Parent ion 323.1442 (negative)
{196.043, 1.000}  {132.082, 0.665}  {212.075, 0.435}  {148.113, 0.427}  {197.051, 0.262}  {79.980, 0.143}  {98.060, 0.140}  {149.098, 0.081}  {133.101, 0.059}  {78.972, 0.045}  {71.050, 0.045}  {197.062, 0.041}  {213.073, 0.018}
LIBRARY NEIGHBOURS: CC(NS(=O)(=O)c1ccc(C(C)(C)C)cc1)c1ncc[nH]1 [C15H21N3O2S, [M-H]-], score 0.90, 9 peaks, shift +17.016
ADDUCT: [M-H]-
CANDIDATE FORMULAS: C14H18F2N6O (+1.4 ppm), C16H24N2O3S (+2.2 ppm), C13H23ClF2N4O (-4.2 ppm), C12H24N2O8 (-5.5 ppm), C9H21FN8O2S (+7.0 ppm); 39 CHNOPSFCl formulas within 10 ppm
FORMULA: C16H24N2O3S
FRAGMENTS: 212.075 C10H14NO2S-, 197.051 C9H11NO2S-, 196.043 C9H10NO2S-
GROUPS: amide, sulfonamide, benzene ring
NAME: 3-(4-tert-butylbenzenesulfonamido)-N-(prop-2-en-1-yl)propanamide
SMILES: C=CCNC(=O)CCNS(=O)(=O)c1ccc(C(C)(C)C)cc1
INSTRUMENT: Bruker timsTOF Pro 2
COLLISION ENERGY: 60 eV
CCS: 185.2
